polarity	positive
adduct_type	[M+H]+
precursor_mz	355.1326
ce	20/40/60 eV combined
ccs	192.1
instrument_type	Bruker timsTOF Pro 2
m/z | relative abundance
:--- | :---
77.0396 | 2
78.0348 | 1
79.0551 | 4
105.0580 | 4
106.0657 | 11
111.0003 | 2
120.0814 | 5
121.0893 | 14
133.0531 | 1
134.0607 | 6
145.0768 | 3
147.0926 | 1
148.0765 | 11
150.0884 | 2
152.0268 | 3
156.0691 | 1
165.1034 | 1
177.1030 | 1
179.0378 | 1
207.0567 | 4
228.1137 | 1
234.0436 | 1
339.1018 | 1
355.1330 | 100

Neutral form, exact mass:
354.1247
Which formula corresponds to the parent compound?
C19H19ClN4O
For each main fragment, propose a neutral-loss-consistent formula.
148.0765 C9H10NO+, 145.0768 C9H9N2+, 134.0607 C8H8NO+, 121.0893 C8H11N+, 120.0814 C8H10N+, 106.0657 C7H8N+, 105.0580 C7H7N+, 79.0551 C6H7+
Do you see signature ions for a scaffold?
77.0396 = phenyl
Predicted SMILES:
c1ccc(Cl)cc1-n1ncc(NC(=O)c2ccc(C(C)C)nc2)c1C
